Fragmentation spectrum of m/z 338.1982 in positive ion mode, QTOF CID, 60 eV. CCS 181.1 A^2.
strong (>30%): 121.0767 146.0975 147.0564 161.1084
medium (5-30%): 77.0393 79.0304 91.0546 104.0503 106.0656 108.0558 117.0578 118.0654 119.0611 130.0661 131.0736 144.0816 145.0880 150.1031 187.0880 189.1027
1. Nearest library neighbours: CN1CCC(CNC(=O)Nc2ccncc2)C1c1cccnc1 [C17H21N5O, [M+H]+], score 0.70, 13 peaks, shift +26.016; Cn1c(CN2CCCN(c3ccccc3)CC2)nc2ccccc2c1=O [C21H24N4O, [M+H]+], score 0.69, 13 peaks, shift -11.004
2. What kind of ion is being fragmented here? [M+H]+
3. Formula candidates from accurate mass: C16H32FNOS2 (0.0 ppm), C16H24FN5O2 (-1.4 ppm), C19H23N5O (+2.0 ppm), C14H23F4N5 (+5.8 ppm), C14H29FN3O3P (-6.3 ppm); 23 CHNOPSFCl formulas within 10 ppm
4. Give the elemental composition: C19H23N5O
5. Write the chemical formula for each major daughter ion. 161.1084 C10H13N2+, 147.0564 C8H7N2O+, 146.0975 C10H12N+, 121.0767 C7H9N2+, 79.0304 C4H3N2+
6. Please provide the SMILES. O=C(Nc1cccc(N2CCCC2)c1)c1cc(N2CCCC2)ncn1
